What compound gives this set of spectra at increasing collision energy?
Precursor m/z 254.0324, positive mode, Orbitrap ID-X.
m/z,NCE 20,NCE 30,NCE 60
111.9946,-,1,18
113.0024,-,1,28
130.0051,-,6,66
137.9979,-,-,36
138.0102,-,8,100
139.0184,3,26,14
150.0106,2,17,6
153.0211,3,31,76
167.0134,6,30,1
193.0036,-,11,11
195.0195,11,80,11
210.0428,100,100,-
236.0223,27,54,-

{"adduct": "[M+H]+", "fragments": "236.0223 C10H7ClN3O2+, 210.0428 C9H9ClN3O+, 193.0036 C8H4ClN3O+, 111.9946 C5H3ClN+", "formula": "C10H8ClN3O3", "smiles": "COc1cc(C(=O)O)n(-c2ncccc2Cl)n1"}
